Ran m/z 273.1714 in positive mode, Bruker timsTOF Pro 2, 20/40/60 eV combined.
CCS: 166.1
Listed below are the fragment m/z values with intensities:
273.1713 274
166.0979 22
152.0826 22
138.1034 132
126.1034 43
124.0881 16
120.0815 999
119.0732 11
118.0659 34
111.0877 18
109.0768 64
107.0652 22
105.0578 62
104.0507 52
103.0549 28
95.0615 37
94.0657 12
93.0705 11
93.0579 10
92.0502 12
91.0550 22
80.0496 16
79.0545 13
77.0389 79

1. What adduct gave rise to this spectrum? [M+H]+
2. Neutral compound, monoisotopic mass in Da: 272.1637
3. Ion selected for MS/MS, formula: C15H21N4O+
4. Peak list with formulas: 138.1034 C7H12N3+, 120.0815 C8H10N+, 109.0768 C6H9N2+, 105.0578 C7H7N+, 77.0389 C6H5+
5. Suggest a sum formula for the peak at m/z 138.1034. C7H12N3+
6. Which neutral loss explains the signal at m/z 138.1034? C8H9NO
7. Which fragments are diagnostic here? 77.0389 = phenyl
8. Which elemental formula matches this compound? C15H20N4O
9. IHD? 8
10. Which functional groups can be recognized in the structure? amide, aniline nitrogen, benzene ring, pyrazole
11. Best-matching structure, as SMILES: Cc1nn(C)c(C)c1NC(=O)CN(C)c1ccccc1
